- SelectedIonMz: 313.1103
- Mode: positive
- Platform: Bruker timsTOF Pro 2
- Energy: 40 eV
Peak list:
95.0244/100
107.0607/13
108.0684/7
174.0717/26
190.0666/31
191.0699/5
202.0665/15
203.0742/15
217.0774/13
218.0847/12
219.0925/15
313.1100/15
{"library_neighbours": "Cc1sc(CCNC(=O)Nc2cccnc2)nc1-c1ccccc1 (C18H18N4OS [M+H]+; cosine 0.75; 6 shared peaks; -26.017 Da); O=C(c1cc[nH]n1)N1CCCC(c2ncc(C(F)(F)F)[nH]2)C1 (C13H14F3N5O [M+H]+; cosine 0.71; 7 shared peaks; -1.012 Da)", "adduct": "[M+H]+", "formula": "C16H13FN4O2", "fragments": "219.0925 C12H12FN2O+, 218.0847 C12H11FN2O+, 217.0774 C12H10FN2O+, 202.0665 C12H9FNO+, 190.0666 C11H9FNO+, 174.0717 C11H9FN+, 107.0607 C6H7N2+, 95.0244 C4H3N2O+", "groups": "amide; benzene ring; pyridine; pyrazole; aryl fluoride", "smiles": "O=C(NCc1ccnc(Oc2ccc(F)cc2)c1)c1cn[nH]c1"}
